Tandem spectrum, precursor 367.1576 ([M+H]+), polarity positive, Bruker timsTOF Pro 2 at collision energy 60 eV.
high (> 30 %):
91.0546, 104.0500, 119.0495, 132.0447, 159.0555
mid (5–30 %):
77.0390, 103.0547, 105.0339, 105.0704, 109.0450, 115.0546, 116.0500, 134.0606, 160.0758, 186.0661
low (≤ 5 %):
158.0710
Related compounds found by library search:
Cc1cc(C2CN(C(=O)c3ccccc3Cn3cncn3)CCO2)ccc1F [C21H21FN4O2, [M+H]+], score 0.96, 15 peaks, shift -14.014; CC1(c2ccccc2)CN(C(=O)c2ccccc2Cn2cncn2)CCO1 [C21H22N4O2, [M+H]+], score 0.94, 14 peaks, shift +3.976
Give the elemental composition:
C20H19FN4O2
Key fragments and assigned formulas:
186.0661 C10H8N3O+; 160.0758 C10H10NO+; 132.0447 C8H6NO+; 119.0495 C8H7O+; 116.0500 C8H6N+; 104.0500 C7H6N+; 91.0546 C7H7+; 77.0390 C6H5+
SMILES:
O=C(c1ccccc1Cn1cncn1)N1CCOC(c2ccccc2F)C1
